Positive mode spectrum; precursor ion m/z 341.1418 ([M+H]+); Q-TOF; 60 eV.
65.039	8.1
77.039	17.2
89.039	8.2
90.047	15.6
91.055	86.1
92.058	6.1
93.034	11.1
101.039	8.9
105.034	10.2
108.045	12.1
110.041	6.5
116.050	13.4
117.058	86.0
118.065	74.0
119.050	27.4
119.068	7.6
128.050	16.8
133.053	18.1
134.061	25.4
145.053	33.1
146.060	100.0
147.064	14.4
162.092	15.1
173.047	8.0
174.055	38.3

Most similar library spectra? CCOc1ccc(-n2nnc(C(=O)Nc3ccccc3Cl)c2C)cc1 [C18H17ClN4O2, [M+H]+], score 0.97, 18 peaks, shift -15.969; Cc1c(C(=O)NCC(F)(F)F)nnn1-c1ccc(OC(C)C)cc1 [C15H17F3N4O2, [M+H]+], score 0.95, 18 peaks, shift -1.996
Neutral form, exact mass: 340.1336
Candidate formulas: C18H17FN4O2 (+2.9 ppm), C9H21ClN8O4 (-8.5 ppm), C11H22F2N6S2 (+8.8 ppm), C23H17FN2 (-9.0 ppm), C14H28O5S2 (-9.7 ppm); 59 CHNOPSFCl formulas within 10 ppm
Which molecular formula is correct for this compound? C18H17FN4O2
Identify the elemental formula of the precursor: C18H18FN4O2+
Output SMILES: CCOc1ccc(-n2nnc(C(=O)Nc3ccc(F)cc3)c2C)cc1
